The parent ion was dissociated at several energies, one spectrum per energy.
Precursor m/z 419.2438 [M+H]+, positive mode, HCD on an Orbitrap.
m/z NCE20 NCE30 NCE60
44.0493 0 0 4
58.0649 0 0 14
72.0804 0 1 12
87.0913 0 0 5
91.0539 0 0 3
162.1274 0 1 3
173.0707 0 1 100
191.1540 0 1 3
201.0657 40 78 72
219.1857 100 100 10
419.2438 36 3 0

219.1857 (C14H23N2+) is most intense at low collision energy but is overtaken by 173.0707 (C10H9N2O+) at high collision energy.
Major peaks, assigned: 219.1857 C14H23N2+, 201.0657 C11H9N2O2+, 173.0707 C10H9N2O+, 72.0804 C4H10N+, 58.0649 C3H8N+
Formula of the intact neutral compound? C25H30N4O2
Structure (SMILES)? O=C(CCc1nc2ccccc2c(=O)[nH]1)N1CCCN(CCCc2ccccc2)CC1
